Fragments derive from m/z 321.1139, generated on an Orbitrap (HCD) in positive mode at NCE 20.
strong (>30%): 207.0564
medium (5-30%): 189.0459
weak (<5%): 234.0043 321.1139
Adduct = [M+H]+
Candidate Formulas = C10H23ClFN2O4P (-0.6 ppm), C12H20F4O3S (-1.0 ppm), C11H23Cl2FN2O3 (-1.1 ppm), C18H13FN4O (-2.2 ppm), C9H21FN2O7S (+4.0 ppm); 29 CHNOPSFCl formulas within 5 ppm
Formula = C18H13FN4O
Groups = benzene ring; pyrazole; aryl fluoride
Smiles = Cc1ccccc1-c1noc(-c2cc(-c3ccc(F)cc3)n[nH]2)n1
Name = 5-[3-(4-fluorophenyl)-1H-pyrazol-5-yl]-3-(2-methylphenyl)-1,2,4-oxadiazole
